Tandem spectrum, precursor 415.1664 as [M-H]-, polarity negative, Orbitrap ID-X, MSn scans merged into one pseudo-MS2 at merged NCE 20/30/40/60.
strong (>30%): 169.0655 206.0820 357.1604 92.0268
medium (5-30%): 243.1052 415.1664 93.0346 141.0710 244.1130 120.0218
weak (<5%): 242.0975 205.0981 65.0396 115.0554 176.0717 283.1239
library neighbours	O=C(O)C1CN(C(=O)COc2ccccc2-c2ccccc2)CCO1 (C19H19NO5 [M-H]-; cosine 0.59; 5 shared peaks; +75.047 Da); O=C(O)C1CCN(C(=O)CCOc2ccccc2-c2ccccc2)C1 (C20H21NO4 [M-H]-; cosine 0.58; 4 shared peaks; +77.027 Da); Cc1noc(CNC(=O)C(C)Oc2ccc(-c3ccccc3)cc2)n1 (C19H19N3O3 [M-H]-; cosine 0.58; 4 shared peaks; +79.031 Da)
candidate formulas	C25H24N2O4 (+0.2 ppm), C22H28ClF3O2 (+1.6 ppm), C13H28N4O11 (-4.3 ppm), C18H29FN4O2S2 (+5.0 ppm); 76 CHNOPSFCl formulas within 5 ppm
formula	C25H24N2O4
fragments	357.1604 C23H21N2O2-; 205.0981 C11H13N2O2-; 169.0655 C12H9O-; 141.0710 C11H9-; 93.0346 C6H5O-; 92.0268 C6H4O-; 65.0396 C5H5-
smiles	O=C(COc1ccc(-c2ccccc2)cc1)Nc1ccc(C(=O)N2CCOCC2)cc1
